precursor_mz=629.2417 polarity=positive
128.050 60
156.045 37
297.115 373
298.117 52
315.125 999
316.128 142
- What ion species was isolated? [2M+H]+
- If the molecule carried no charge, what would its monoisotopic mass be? 314.1168
- Formula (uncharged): C19H14N4O
- Precursor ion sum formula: C38H29N8O2+
- Annotated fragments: 315.125 C19H15N4O+; 297.115 C19H13N4+; 156.045 C10H6NO+; 128.050 C9H6N+
- Number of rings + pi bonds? 15
- What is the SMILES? O=C(Nc1cccc(-c2ccn[nH]2)c1)c1ccc2ccccc2n1
- Which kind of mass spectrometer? Bruker timsTOF Pro 2
- Energy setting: 40 eV
- Collision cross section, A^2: 260.9
